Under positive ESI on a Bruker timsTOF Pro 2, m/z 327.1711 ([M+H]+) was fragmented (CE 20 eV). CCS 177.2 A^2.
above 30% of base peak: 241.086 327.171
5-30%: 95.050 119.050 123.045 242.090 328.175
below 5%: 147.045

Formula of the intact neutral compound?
C19H22N2O3
2D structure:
NC1CCN(C(=O)c2ccccc2OCCOc2ccccc2)C1
